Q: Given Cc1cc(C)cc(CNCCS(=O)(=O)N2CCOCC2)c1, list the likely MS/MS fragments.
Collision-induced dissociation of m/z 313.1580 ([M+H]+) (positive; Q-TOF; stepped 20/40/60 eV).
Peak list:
LARGE: 119.086 [C9H11+] | MEDIUM: 88.076 [C4H10NO+] / 91.055 [C7H7+] / 313.158 [C15H25N2O3S+] | SMALL: 77.039 [C6H5+] / 103.055 [C8H7+] / 104.062 [C8H8+] / 117.071 [C9H9+]
CCS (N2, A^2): 179.6
